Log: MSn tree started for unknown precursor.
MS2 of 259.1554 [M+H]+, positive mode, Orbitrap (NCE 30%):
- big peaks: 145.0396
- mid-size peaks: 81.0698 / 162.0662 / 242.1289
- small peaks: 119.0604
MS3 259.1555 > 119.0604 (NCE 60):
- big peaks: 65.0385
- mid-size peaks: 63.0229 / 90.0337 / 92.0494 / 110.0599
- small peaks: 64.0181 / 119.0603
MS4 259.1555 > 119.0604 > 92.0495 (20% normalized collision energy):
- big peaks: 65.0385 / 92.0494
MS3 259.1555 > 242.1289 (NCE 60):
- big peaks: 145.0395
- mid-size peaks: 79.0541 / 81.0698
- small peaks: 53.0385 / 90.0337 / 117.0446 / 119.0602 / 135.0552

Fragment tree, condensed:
C14H19N4O+ -(C7H12N2O)-> C7H7N2+ -(CHN)-> C6H6N+
C14H19N4O+ -(H3N)-> C14H16N3O+
Candidate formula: C14H18N4O
Structure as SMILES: NC1CCC(NC(=O)c2cnn3ccccc23)CC1
